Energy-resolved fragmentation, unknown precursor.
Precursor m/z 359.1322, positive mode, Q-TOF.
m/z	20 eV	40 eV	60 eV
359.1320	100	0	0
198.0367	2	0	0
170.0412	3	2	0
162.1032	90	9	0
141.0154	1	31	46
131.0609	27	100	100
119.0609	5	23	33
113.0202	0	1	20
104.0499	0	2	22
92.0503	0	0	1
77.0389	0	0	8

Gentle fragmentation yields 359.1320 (C18H17F2N4O2+) as the main ion, while stronger fragmentation makes 131.0609 (C8H7N2+) the main ion.
ADDUCT	[M+H]+
FRAGMENTS	141.0154 C7H3F2O+, 131.0609 C8H7N2+, 119.0609 C7H7N2+, 113.0202 C6H3F2+
FORMULA	C18H16F2N4O2
SMILES	c12ccccc1[nH]c(CN(C)C(=O)CNC(=O)c1cc(F)cc(F)c1)n2
NAME	N-[(1H-1,3-benzodiazol-2-yl)methyl]-2-[(3,5-difluorophenyl)formamido]-N-methylacetamide
